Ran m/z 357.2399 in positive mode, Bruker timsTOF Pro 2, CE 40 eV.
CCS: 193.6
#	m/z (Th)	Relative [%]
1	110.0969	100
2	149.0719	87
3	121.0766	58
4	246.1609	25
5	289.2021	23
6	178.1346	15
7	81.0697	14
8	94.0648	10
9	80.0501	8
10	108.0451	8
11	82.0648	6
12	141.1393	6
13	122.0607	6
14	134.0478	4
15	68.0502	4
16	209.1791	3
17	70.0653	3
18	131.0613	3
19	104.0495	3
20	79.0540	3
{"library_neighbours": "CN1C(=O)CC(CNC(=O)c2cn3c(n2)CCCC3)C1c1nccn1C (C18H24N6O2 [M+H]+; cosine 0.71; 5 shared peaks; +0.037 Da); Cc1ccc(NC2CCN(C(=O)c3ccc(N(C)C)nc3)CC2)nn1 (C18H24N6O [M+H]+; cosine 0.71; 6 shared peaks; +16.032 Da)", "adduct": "[M+H]+", "formula": "C19H28N6O", "fragments": "289.2021 C16H25N4O+, 246.1609 C14H20N3O+, 149.0719 C8H9N2O+, 121.0766 C7H9N2+, 110.0969 C7H12N+", "smiles": "CN(C(=O)C1CC1c1cnn(C)c1)C1CCN(CCn2cccn2)CC1"}
